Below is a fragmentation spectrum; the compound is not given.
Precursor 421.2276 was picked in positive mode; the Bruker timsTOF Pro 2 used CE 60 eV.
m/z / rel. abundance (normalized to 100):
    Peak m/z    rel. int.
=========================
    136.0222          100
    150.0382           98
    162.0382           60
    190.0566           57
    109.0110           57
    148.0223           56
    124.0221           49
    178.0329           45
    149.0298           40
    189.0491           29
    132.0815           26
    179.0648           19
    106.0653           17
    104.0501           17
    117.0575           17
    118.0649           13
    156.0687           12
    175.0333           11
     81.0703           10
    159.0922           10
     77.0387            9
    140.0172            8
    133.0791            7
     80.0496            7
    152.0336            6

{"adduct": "[M+H]+", "formula": "C21H32N4O3S", "smiles": "CNS(=O)(=O)c1ccccc1N1CCN(C(=O)NCCC2CC3CCC2C3)CC1"}
